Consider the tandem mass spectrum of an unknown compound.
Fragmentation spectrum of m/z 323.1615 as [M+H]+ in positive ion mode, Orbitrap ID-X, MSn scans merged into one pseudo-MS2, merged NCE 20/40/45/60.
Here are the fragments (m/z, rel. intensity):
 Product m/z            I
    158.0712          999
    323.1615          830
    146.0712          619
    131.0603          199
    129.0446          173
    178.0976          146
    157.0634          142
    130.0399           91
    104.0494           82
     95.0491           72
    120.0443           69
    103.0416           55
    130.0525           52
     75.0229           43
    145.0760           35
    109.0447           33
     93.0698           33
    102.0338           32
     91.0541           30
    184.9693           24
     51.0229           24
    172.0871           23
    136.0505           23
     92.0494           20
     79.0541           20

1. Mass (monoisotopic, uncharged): 322.1542
2. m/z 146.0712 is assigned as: C8H8N3+
3. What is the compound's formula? C17H18N6O
4. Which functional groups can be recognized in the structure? benzene ring; pyrrolidine; pyrimidine
5. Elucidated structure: O=c1[nH]nc(C2C(C3CC3)CCN2c2ncnc3ccccc23)[nH]1
